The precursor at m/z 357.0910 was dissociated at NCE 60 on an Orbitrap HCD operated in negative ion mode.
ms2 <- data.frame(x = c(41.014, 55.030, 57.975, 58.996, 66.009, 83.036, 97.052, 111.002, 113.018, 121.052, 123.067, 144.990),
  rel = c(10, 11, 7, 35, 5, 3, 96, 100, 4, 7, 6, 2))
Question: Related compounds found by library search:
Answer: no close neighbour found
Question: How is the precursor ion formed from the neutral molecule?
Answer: [M+HCOO]-
Question: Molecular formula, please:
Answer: C10H16N8S2
Question: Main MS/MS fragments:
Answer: 111.002 C4H3N2S-; 97.052 C3H5N4-; 58.996 C2H3S-
Question: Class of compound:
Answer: Organoheterocyclic compounds > Azoles > Thiazoles
Question: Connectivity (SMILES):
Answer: CN=C(NC#N)NCCSCc1csc(N=C(N)N)n1
Question: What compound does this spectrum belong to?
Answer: Tiotidine
